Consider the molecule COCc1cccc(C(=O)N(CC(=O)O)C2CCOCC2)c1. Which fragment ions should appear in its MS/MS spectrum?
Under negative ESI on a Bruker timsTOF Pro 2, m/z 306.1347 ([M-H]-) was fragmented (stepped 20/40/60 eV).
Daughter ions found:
tall: m/z 306.136 [C16H20NO5-]; 230.119 [C14H16NO2-]; 178.087 [C10H12NO2-]; 121.066 [C8H9O-]
medium: m/z 146.061 [C9H8NO-]; 200.108 [C13H14NO-]; 214.124 [C14H16NO-]; 145.053 [C9H7NO-]; 262.145 [C15H20NO3-]; 177.079
short: m/z 176.108 [C11H14NO-]; 103.055 [C8H7-]; 89.040 [C7H5-]
CCS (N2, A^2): 174.9
